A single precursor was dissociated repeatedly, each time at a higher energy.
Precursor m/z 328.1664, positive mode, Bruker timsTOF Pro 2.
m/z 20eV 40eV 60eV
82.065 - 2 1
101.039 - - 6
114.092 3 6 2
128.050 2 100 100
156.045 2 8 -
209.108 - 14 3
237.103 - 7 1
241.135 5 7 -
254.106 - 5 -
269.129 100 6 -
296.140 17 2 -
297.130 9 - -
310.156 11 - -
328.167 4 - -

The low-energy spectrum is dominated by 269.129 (C16H17N2O2+), the high-energy spectrum by 128.050 (C9H6N+).
ADDUCT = [M+H]+
FRAGMENTS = 310.156 C18H20N3O2+, 296.140 C17H18N3O2+, 269.129 C16H17N2O2+, 209.108 C14H13N2+, 128.050 C9H6N+
FORMULA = C18H21N3O3
SMILES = CNC(=O)C1(COC)CCCN1C(=O)c1ccc2ccccc2n1
